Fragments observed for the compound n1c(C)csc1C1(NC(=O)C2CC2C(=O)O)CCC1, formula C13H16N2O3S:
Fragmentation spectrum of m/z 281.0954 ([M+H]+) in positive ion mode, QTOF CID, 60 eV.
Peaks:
137.0300 : 100, 136.0218 : 13, 112.0221 : 12, 152.0535 : 9, 104.0499 : 7, 150.0375 : 7, 72.0031 : 6, 70.9951 : 5, 139.0259 : 5, 118.0656 : 5,
80.0494 : 4, 124.0218 : 4
CCS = 166.5
